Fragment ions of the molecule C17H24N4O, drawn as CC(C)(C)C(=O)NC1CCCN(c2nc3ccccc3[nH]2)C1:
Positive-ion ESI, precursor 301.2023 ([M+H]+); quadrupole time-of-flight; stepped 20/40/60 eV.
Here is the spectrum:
HIGH: 200.1187 301.2031. MID: 146.0720 168.1388 172.0875. LOW: 118.0530 119.0603 132.0686 133.0650 134.0714 217.1448 218.1291.
Ion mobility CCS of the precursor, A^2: 173.8
